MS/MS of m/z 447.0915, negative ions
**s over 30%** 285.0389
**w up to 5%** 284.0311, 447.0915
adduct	[M-H]-
neutral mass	448.1006
candidate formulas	C23H20ClF3N2S (0.0 ppm), C15H29O9PS2 (-0.6 ppm), C15H24ClF3N4O2S2 (+1.4 ppm), C14H21Cl2F3N6O3 (-3.7 ppm), C21H20O11 (-4.0 ppm); 178 CHNOPSFCl formulas within 5 ppm
formula	C21H20O11
name	luteolin-4'-o-glucoside
smiles	c1(-c2cc(=O)c3c(O)cc(O)cc3o2)ccc(OC2OC(CO)C(O)C(O)C2O)c(O)c1
reported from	Punica granatum, Pseudognaphalium affine, Phillyrea latifolia, Lathyrus pratensis, among others
instrument	Orbitrap ID-X
collision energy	30% (normalized)
